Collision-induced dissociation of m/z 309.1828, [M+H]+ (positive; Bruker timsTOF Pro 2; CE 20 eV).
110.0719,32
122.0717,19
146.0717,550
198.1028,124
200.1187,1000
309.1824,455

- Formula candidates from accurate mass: C14H29FN2S2 (-0.3 ppm), C17H20N6 (+1.9 ppm), C9H24N8O2S (+4.0 ppm), C10H25N6O3P (+9.6 ppm); 24 CHNOPSFCl formulas within 10 ppm
- Which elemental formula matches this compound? C17H20N6
- What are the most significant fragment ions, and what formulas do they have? 200.1187 C12H14N3+, 198.1028 C12H12N3+, 146.0717 C8H8N3+, 110.0719 C5H8N3+
- Elucidated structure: c1(C)ccc(N2CCC(N(C)c3cccnn3)CC2)nc1C#N
